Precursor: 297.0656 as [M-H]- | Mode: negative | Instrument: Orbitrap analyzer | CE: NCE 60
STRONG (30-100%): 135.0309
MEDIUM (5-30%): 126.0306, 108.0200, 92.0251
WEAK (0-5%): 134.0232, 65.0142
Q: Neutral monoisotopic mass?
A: 298.0736
Q: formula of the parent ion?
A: C11H13N4O4S-
Q: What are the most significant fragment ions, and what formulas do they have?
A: 135.0309 C5H3N4O-
Q: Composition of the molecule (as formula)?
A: C11H14N4O4S
Q: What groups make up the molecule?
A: alcohol; thioether; imidazole; pyrimidine
Q: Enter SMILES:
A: CSCC1OC(n2cnc3c(=O)nc[nH]c32)C(O)C1O
Q: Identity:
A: 5'-Methylthioinosine
